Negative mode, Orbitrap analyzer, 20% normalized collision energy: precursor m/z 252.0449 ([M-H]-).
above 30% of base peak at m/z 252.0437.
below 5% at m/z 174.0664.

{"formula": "C10H11N3O3S", "groups": "amide, sulfonamide, benzene ring, pyrazole", "smiles": "Cc1[nH]nc2ccc(C(=O)NS(C)(=O)=O)cc12"}
